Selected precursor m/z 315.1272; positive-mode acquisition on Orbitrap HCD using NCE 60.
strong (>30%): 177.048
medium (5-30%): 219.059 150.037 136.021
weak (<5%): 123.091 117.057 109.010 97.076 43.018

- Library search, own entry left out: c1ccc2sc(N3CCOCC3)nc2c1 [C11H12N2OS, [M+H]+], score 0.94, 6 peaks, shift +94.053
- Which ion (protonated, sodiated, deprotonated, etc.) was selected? [M+H]+
- What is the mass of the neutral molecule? 314.1201
- Molecular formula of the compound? C16H18N4OS
- Assign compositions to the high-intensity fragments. 219.059 C11H11N2OS+; 177.048 C9H9N2S+; 136.021 C7H6NS+
- What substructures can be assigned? amide; benzene ring; pyrazole; thiazole
- Report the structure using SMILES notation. n1(CCN(C(C)=O)c2nc3ccccc3s2)nc(C)cc1C
